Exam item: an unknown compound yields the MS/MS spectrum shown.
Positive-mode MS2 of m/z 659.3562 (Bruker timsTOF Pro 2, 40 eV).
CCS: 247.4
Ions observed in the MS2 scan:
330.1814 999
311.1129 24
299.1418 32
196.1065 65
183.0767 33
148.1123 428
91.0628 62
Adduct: [2M+H]+
Formula: C18H23N3O3
Smiles: Cc1c(C(=O)N(C)C(CO)Cc2ccccc2)nn2c1OCCC2
